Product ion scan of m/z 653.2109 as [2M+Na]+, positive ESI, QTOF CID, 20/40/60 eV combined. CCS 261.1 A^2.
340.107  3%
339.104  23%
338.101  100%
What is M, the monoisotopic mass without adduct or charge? 315.1107
Write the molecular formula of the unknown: C17H17NO5
Annotated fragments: 338.101 C17H17NNaO5+
